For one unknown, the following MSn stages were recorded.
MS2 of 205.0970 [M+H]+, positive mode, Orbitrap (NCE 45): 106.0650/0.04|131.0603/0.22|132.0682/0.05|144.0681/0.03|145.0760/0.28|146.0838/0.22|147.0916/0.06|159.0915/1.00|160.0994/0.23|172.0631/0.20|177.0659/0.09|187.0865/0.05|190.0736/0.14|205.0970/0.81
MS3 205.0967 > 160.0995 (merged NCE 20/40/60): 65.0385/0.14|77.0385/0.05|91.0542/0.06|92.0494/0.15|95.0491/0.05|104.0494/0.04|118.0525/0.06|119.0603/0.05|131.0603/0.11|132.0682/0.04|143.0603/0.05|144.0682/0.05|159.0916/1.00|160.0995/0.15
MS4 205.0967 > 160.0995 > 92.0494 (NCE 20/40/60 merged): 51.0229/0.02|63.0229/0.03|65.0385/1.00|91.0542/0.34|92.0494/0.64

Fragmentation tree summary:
C11H13N2O2+ -(CHO2)-> C10H12N2+
1. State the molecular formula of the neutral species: C11H12N2O2
2. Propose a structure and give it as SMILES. CCc1nc2ccccc2n1CC(=O)O
